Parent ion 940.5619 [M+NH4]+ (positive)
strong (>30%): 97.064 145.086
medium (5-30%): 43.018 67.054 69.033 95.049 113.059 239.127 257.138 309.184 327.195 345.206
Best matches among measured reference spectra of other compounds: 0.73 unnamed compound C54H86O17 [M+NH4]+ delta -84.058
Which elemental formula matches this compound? C49H78O16
Peak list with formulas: 145.086 C7H13O3+, 97.064 C6H9O+, 95.049 C6H7O+, 69.033 C4H5O+, 43.018 C2H3O+
Predicted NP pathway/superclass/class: Terpenoids / Steroids
What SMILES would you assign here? COC1CC(OC2C(C)OC(OC3C(C)OC(OC4CCC5(C)C(=CCC6(O)C5CC(OC(=O)C=C(C)C(C)C)C5(C)C(O)(C(C)=O)CCC65O)C4)CC3OC)CC2OC)OC(C)C1O
So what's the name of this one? Qingyangshengenin B
Source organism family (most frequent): Apocynaceae
MS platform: Orbitrap ID-X, MSn scans merged into one pseudo-MS2
Which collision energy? NCE 15/20/40/60 merged
